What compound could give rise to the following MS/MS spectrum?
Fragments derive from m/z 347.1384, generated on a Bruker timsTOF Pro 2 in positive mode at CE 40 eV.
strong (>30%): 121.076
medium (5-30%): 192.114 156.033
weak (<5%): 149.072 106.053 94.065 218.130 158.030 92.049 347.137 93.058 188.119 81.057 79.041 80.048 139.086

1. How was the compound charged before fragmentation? [M+H]+
2. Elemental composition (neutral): C16H19ClN6O
3. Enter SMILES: C1CN(c2ncncc2Cl)CCN1C(=O)c1cc(N(C)C)ccn1
4. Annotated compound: 2-[4-(5-chloropyrimidin-4-yl)piperazine-1-carbonyl]-N,N-dimethylpyridin-4-amine
